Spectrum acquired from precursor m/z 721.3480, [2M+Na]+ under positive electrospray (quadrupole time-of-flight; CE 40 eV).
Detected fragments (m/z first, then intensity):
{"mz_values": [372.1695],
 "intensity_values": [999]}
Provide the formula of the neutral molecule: C21H23N3O2
